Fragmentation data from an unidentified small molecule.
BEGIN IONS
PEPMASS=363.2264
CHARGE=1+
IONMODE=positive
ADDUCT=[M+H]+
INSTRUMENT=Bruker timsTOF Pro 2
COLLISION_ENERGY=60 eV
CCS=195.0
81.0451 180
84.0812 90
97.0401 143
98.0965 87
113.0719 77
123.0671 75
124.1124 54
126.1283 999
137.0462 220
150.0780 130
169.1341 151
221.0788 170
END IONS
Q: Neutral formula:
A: C16H26N8O2
Q: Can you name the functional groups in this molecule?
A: tertiary amine; urea; piperidine
Q: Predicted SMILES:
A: Cc1nc(Cn2nnc(NC(=O)NC(C)CN3CCCCC3)c2C)no1
